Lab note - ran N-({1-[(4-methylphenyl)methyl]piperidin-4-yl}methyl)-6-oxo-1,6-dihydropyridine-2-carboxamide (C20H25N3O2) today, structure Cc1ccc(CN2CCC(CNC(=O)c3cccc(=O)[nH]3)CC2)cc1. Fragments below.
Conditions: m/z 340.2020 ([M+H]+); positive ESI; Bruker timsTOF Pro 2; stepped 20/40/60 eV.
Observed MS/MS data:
m/z|height|Ion
77.039|9|C6H5+
79.055|8|C6H7+
103.055|7|C8H7+
105.071|100|C8H9+
216.114|2|C12H14N3O+
236.140|3|C12H18N3O2+
340.203|70|C20H26N3O2+
CCS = 185.9
